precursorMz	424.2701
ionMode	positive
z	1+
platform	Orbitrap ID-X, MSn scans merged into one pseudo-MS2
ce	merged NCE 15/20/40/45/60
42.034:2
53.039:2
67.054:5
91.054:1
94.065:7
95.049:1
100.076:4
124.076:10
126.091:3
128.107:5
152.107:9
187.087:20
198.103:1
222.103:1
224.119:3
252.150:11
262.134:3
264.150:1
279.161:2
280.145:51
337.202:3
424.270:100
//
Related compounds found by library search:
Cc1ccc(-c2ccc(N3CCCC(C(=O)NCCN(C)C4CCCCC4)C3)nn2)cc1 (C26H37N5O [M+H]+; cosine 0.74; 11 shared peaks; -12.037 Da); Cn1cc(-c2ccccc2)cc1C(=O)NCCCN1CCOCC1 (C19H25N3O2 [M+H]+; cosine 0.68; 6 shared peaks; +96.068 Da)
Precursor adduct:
[M+H]+
Formula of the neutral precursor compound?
C24H33N5O2
Identify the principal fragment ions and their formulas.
280.145 C17H18N3O+; 252.150 C16H18N3+; 124.076 C7H10NO+
Putative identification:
1-[6-(4-METHYLPHENYL)PYRIDAZIN-3-YL]-N-[3-(MORPHOLIN-4-YL)PROPYL]PIPERIDINE-3-CARBOXAMIDE
Structure, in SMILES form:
Cc1ccc(-c2ccc(N3CCCC(C(=O)NCCCN4CCOCC4)C3)nn2)cc1
